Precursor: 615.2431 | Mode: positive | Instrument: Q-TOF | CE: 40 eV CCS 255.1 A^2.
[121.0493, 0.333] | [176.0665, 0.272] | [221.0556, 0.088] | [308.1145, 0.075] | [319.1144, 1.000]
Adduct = [2M+Na]+
Formula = C16H16N4O2
